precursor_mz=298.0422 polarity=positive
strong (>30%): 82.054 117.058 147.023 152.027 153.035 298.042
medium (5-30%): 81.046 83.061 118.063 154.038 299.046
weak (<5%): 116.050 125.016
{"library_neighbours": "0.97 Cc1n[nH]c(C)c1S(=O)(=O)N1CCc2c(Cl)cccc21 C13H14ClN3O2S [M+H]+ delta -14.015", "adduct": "[M+H]+", "candidate_formulas": "C6H11ClF3N3O5 (+3.3 ppm), C12H12ClN3O2S (+3.5 ppm), C13H10F2NO3P (-5.8 ppm), C8H10F2N3O5P (+7.8 ppm); 60 CHNOPSFCl formulas within 10 ppm", "formula": "C12H12ClN3O2S", "fragments": "117.058 C8H7N+; 116.050 C8H6N+; 82.054 C4H6N2+; 81.046 C4H5N2+", "groups": "aniline nitrogen, sulfonamide, benzene ring, pyrazole, aryl chloride", "smiles": "Cn1cc(S(=O)(=O)N2CCc3c(Cl)cccc32)cn1", "instrument": "Bruker timsTOF Pro 2", "collision_energy": "20/40/60 eV combined", "ccs": "166.9"}
